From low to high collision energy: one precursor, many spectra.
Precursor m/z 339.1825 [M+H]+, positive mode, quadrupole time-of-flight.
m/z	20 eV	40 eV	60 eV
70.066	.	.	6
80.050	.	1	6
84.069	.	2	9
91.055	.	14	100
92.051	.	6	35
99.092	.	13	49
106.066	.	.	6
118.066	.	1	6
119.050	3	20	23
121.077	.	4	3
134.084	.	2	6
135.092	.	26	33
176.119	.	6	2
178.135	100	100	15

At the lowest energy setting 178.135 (C10H16N3+) is the base peak; at the highest, 91.055 (C7H7+) is.
Fragments	178.135 C10H16N3+, 135.092 C8H11N2+, 119.050 C8H7O+, 99.092 C5H11N2+, 92.051 C6H6N+, 91.055 C7H7+
Formula	C19H22N4O2
Smiles	O=C(NC1COc2ccccc21)N1CCN(Cc2ccccn2)CC1
